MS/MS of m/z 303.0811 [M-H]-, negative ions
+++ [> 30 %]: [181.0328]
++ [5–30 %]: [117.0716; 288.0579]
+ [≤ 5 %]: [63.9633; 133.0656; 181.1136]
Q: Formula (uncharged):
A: C15H16N2O3S
Q: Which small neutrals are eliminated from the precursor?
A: CH3 (a methyl radical) to 288.0579
Q: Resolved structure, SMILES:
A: COc1ccc(NS(=O)(=O)c2ccc3c(c2)CCC3)cn1
Q: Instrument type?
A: Bruker timsTOF Pro 2
Q: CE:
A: 40 eV
Q: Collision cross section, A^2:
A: 173.7
